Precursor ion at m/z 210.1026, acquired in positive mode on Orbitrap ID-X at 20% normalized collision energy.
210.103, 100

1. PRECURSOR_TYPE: [M+H]+
2. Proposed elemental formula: C13H11N3
3. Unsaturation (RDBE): 10
